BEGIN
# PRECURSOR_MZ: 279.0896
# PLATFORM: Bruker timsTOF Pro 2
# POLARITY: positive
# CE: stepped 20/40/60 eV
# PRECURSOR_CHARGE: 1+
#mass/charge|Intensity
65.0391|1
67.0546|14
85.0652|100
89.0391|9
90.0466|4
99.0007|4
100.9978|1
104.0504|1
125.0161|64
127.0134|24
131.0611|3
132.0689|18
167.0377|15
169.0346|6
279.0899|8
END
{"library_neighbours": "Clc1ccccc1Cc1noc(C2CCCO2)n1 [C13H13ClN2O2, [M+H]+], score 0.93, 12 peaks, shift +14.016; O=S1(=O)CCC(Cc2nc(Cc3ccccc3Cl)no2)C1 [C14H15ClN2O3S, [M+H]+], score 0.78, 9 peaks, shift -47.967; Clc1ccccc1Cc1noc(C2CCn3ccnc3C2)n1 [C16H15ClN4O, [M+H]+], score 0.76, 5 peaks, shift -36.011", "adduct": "[M+H]+", "candidate_formulas": "C14H15ClN2O2 (+0.4 ppm), C6H17Cl2FN6O (-0.6 ppm), C7H11F5N4O2 (+7.6 ppm); 37 CHNOPSFCl formulas within 10 ppm", "formula": "C14H15ClN2O2", "precursor_ion": "C14H16ClN2O2+", "fragments": "167.0377 C8H8ClN2+, 132.0689 C8H8N2+, 125.0161 C7H6Cl+, 85.0652 C5H9O+, 67.0546 C5H7+", "groups": "benzene ring, aryl chloride", "smiles": "CC1CCC(c2nc(Cc3ccc(Cl)cc3)no2)O1"}
